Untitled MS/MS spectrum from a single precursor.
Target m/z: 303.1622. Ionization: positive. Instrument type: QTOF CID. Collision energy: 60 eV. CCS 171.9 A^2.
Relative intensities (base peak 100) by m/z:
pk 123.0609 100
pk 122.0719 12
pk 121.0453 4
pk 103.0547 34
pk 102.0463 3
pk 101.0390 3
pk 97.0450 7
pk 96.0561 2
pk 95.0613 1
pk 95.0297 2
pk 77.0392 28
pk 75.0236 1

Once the [M+H]+ adduct is accounted for, M = 303.1622 - 1.0073 = 302.1549 Da.
24 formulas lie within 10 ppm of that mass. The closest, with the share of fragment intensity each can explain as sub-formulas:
C13H20F2N4O2 -1.7 ppm, 98%
C16H19FN4O +2.1 ppm, 100%
C14H24FN2O2P -3.4 ppm, 98%
C9H16F2N10 +7.2 ppm, 100%
Same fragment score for C16H19FN4O and C9H16F2N10; reported formula C16H19FN4O (error +2.1 ppm, RDBE 9).
Candidate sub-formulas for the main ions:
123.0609 C8H8F+, loss of C8H12N4O
121.0453 C8H6F+, loss of C8H14N4O
103.0547 C8H7+, loss of C8H13FN4O
97.0450 C6H6F+, loss of C10H14N4O
For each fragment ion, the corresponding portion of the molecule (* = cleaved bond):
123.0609 *Cc1cc(F)ccc1C
121.0453 *Cc1cc(F)ccc1C
103.0547 *Cc1cc(*)ccc1C
97.0450 *c1ccc(F)cc1*
Identified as n1ncn2c1CCC(C(=O)N(C)Cc1cc(F)ccc1C)C2 (molecular formula C16H19FN4O).
